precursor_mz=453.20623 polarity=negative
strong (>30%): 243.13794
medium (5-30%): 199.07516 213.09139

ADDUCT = [M-H]-
NEUTRAL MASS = 454.2144
CANDIDATE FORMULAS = C24H31N4O3P (+0.3 ppm), C11H30F3N10O4P (-1.4 ppm), C30H30O4 (-2.0 ppm), C20H31ClF4N4O (+2.8 ppm), C18H36ClFN6S2 (+4.3 ppm); 87 CHNOPSFCl formulas within 5 ppm
FORMULA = C30H30O4
RDBE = 16
CLASS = Benzene and substituted derivatives / Biphenyls and derivatives
SMILES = Cc1c(OCc2cccc(-c3ccc(C(=O)O)cc3)c2)cc2c(c1C)C(=O)C(C1CCCC1)C2
NAME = Biphenylindanone A
INSTRUMENT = Orbitrap ID-X
COLLISION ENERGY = NCE 45%
